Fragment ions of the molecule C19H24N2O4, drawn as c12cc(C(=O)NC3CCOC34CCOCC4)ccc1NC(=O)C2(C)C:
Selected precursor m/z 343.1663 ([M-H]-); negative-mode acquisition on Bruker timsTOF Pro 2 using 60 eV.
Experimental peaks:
```text
327.136 94.7
203.080 3.4
188.060 12.3
187.062 4.4
187.056 4.0
187.050 11.6
160.076 71.4
159.069 44.0
145.054 93.0
144.046 100.0
143.037 3.4
```
Collision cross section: 195.0
